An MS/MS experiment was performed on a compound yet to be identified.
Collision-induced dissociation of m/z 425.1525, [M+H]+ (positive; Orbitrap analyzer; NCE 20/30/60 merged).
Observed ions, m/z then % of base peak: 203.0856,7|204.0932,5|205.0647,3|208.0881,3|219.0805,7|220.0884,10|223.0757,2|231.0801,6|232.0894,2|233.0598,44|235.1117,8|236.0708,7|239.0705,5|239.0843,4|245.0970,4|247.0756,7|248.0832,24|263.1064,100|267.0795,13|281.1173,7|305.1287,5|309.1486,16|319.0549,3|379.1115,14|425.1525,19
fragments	379.1115 C21H19N2O3S+, 309.1486 C20H21O3+, 267.0795 C12H15N2O3S+, 263.1064 C18H15O2+, 248.0832 C17H12O2+, 247.0756 C17H11O2+, 235.1117 C17H15O+, 220.0884 C16H12O+
neutral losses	C2H6O (ethanol) to 379.1115
formula	C23H24N2O4S
rdbe	13
name	ETHYL 5-(2-METHOXYNAPHTHALEN-1-YL)-3-OXO-7-PROPYL-2H,3H,5H-[1,3]THIAZOLO[3,2-A]PYRIMIDINE-6-CARBOXYLATE
smiles	CCCC1=C(C(=O)OCC)C(c2c(OC)ccc3ccccc23)N2C(=O)CSC2=N1
